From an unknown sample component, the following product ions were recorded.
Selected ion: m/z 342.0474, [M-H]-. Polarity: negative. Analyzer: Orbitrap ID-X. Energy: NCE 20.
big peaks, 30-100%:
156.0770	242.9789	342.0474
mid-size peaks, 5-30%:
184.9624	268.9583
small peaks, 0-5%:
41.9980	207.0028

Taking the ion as [M-H]-, the neutral mass is 342.0474 + 1.0073 = 343.0547 Da.
Of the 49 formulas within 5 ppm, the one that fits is C14H15ClFN3O2S (-3.1 ppm, RDBE 8).
Product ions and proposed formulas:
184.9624 C8H3ClFS-, loss of C6H11N3O2
156.0770 C6H10N3O2-, loss of C8H4ClFS
41.9980 CNO-, loss of C13H14ClFN2OS; cyanate
Fragment-to-structure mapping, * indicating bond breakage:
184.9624 *c1sc2cc(F)ccc2c1Cl
156.0770 *C(=O)NNC(=O)NCCCC
Matched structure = N-butyl-2-[(3-chloro-6-fluoro-1-benzothien-2-yl)carbonyl]hydrazinecarboxamide, C14H15ClFN3O2S, CCCCNC(=O)NNC(=O)c1sc2cc(F)ccc2c1Cl
